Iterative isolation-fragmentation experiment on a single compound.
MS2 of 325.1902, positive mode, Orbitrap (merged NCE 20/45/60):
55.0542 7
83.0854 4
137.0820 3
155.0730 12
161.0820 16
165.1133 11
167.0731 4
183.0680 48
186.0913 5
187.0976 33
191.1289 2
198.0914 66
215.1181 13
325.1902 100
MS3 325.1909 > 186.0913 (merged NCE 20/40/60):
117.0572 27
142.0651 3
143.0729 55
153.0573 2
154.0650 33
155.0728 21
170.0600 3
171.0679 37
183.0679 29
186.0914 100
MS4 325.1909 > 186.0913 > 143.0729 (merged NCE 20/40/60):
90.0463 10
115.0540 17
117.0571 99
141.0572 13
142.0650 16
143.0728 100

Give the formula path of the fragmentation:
C20H25N2O2+ -(C8H13NO)-> C12H12NO+ -(C2H3O)-> C10H9N+
adduct: [M+H]+
formula: C20H24N2O2
smiles: COc1ccc(-c2ncccc2CNC(=O)CC2CCCC2)cc1
name: 2-CYCLOPENTYL-N-{[2-(4-METHOXYPHENYL)PYRIDIN-3-YL]METHYL}ACETAMIDE
